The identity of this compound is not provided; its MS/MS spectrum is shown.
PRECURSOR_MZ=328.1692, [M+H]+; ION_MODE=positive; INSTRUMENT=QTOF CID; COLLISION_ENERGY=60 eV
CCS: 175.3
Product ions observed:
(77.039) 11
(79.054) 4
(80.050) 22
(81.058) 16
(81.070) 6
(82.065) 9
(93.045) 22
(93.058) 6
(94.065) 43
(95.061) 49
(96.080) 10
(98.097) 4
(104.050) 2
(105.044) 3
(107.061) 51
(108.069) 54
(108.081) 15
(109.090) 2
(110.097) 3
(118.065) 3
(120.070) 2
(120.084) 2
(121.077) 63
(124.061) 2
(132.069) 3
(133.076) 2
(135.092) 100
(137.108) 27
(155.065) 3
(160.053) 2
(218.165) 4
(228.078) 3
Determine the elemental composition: C15H25N3O3S. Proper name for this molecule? {3,4-dimethyl-1-[(2-methyl-4,5,6,7-tetrahydro-2H-indazol-3-yl)sulfonyl]pyrrolidin-3-yl}methanol. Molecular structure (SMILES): CC1CN(S(=O)(=O)c2c3c(nn2C)CCCC3)CC1(C)CO.
